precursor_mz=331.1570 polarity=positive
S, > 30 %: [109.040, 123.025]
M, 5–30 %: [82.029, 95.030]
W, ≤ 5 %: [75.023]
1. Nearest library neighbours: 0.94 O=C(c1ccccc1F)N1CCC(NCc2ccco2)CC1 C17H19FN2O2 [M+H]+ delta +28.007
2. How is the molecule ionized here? [M+H]+
3. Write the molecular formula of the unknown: C17H19FN4O2
4. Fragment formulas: 123.025 C7H4FO+; 95.030 C6H4F+; 82.029 C4H4NO+
5. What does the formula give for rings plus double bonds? 10
6. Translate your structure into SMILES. Cc1[nH]ncc1C(=O)N1CCCN(C(=O)c2ccc(F)cc2)CC1
7. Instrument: Bruker timsTOF Pro 2
8. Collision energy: 60 eV
9. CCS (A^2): 172.9
